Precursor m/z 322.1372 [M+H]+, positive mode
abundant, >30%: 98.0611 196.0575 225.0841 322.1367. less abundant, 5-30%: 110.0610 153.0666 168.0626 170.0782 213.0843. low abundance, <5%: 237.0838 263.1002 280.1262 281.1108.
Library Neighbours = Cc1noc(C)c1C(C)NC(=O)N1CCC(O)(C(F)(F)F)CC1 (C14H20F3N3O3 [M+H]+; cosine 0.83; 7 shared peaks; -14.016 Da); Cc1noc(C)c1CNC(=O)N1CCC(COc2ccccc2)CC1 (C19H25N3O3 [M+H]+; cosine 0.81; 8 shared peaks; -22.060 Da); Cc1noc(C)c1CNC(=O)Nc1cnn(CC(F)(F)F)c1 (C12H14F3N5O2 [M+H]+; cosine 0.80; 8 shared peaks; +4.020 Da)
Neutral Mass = 321.1289
Formula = C16H17F2N3O2
Fragments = 225.0841 C11H11F2N2O+; 213.0843 C10H11F2N2O+; 196.0575 C10H8F2NO+; 170.0782 C9H10F2N+; 168.0626 C9H8F2N+; 153.0666 C7H9N2O2+; 98.0611 C5H8NO+
Smiles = Cc1noc(C)c1CNC(=O)N1CCc2c(F)ccc(F)c2C1
Instrument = Bruker timsTOF Pro 2
Collision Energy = 20 eV
Ccs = 175.9
